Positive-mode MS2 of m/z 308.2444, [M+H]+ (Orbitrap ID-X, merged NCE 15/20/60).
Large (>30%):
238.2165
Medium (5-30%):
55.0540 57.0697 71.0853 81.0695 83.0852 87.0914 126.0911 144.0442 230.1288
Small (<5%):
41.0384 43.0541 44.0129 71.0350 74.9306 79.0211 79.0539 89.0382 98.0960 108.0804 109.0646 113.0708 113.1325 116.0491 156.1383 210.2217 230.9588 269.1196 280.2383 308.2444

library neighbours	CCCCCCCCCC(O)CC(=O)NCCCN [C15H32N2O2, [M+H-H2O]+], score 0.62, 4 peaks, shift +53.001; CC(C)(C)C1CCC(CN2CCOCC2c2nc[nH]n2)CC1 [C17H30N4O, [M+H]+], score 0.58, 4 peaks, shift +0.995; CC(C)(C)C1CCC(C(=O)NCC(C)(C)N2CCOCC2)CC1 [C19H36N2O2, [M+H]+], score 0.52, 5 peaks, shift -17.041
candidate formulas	C16H29N5O (-0.3 ppm), C13H30FN5O2 (-4.0 ppm), C15H33NO5 (+4.1 ppm)
formula	C16H29N5O
smiles	CC(C)CCCC(C)NC(=O)C1(n2cnnn2)CCCCC1
